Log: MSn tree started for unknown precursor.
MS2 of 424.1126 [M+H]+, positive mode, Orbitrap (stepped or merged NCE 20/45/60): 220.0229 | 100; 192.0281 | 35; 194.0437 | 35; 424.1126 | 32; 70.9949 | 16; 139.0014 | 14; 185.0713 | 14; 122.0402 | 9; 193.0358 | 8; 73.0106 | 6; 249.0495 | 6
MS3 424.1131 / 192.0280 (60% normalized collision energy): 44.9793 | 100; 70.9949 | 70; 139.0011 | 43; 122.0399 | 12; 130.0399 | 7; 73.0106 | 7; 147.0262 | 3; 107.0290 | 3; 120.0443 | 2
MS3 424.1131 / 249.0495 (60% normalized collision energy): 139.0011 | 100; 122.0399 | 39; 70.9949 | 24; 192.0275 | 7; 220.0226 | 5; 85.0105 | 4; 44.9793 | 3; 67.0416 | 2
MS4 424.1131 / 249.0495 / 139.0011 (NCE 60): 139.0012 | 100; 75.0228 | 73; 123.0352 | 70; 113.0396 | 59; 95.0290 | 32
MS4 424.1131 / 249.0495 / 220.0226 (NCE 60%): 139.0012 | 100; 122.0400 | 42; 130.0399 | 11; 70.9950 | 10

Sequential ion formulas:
C22H19FN3O3S+, minus C12H12N2O3 gives C10H7FNS+
C22H19FN3O3S+, minus C10H9NO2 gives C12H10FN2OS+, minus CH3N gives C11H7FNOS+
Formula: C22H18FN3O3S
Smiles: Cc1nc(-c2ccccc2F)sc1C(=O)NC(Cc1c[nH]c2ccccc12)C(=O)O
